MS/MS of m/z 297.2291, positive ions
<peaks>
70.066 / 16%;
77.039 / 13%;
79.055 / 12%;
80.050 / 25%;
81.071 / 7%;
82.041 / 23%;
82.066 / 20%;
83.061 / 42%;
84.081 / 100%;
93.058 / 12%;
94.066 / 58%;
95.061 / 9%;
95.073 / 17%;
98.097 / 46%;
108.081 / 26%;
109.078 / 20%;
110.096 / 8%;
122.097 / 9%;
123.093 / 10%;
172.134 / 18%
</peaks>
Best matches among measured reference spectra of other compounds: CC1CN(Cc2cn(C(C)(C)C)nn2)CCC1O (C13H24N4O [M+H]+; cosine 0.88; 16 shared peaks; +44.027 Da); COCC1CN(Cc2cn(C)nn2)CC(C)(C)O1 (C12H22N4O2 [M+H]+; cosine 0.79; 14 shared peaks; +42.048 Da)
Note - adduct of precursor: [M+H]+
What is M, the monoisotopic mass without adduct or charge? 296.2212
Possible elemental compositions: C8H28N10S (-0.3 ppm), C15H28N4O2 (+2.0 ppm), C10H29ClN8 (+4.9 ppm), C8H25FN10O (+7.2 ppm); 5 CHNOPSFCl formulas within 10 ppm
What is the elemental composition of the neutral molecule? C15H28N4O2
Elemental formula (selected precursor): C15H29N4O2+
Degrees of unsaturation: 4
Structure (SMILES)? COCC1CN(Cc2cn(C(C)(C)C)nn2)CC(C)(C)O1
MS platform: Bruker timsTOF Pro 2
CE: 60 eV
CCS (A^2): 176.8
